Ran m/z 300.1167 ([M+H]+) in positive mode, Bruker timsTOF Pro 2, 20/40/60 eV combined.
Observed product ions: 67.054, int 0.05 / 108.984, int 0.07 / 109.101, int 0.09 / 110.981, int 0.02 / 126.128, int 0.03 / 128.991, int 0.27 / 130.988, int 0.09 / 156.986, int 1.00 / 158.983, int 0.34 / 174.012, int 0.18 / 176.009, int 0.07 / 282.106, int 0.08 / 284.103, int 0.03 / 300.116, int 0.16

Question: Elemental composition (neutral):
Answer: C15H19ClFNO2
Question: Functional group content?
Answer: amide; alcohol; benzene ring; aryl fluoride; aryl chloride
Question: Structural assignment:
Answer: O=C(NC(CO)CC1CCCC1)c1c(F)cccc1Cl
